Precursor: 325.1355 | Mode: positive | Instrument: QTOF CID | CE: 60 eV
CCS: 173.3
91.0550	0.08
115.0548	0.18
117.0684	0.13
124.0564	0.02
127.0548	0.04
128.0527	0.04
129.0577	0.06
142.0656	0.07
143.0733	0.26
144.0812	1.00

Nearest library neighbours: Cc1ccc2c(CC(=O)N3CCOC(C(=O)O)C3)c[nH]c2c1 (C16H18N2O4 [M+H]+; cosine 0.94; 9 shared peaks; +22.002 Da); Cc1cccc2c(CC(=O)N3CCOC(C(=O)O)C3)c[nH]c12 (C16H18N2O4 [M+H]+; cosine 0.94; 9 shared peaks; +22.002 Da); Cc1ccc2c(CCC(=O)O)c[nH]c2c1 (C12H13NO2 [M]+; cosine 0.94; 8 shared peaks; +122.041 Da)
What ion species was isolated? [M+H]+
What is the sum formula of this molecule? C19H17FN2O2
Report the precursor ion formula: C19H18FN2O2+
Annotate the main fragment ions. 144.0812 C10H10N+, 143.0733 C10H9N+, 142.0656 C10H8N+, 129.0577 C9H7N+, 115.0548 C9H7+
What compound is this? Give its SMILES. Cc1cccc2[nH]cc(CC(=O)N3CCOc4ccc(F)cc43)c12
